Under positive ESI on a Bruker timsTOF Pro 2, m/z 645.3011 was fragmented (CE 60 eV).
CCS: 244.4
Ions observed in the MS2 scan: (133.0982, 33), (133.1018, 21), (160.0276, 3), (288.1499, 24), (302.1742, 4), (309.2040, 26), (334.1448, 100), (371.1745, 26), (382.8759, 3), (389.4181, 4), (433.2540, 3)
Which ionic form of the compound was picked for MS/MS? [2M+Na]+. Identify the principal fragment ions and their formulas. 334.1448 C16H25NNaO3S+, 133.1018 C10H13+. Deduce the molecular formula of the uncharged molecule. C16H25NO3S. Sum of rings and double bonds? 5. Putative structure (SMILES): Cc1cc(C)cc(C(C)NS(=O)(=O)CC2CCOCC2)c1.
